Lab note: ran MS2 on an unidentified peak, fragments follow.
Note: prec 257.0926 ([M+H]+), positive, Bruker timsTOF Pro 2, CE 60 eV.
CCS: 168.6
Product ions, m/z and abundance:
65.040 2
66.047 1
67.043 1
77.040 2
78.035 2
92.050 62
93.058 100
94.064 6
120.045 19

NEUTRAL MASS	256.0848
PRECURSOR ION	C14H13N2O3+
FRAGMENTS	120.045 C7H6NO+; 93.058 C6H7N+; 92.050 C6H6N+
FORMULA	C14H12N2O3
RDBE	10
GROUPS	carboxylic acid; amide; benzene ring; pyridine
SMILES	O=C(Cc1cccnc1)Nc1ccc(C(=O)O)cc1
